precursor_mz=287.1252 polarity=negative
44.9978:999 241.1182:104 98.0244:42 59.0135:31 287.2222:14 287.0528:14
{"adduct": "[M+HCOO]-", "candidate_formulas": "C11H18N2O4 (+1.4 ppm), C9H20F2N2OS (+2.3 ppm), C12H14N6 (-4.1 ppm), C6H19ClN6O2 (+4.9 ppm); 5 CHNOPSFCl formulas within 5 ppm", "formula": "C11H18N2O4", "fragments": "241.1182 C11H17N2O4-; 98.0244 C4H4NO2-; 59.0135 C2H3O2-; 44.9978 CHO2-", "class": "Organic acids and derivatives > Carboxylic acids and derivatives > Carboxylic acid derivatives", "name": "UNII-73HDP58ZFK", "smiles": "CC(=O)N(O)CCCCCN1C(=O)CCC1=O", "instrument": "Orbitrap ID-X", "collision_energy": "NCE 15/20/60 merged"}
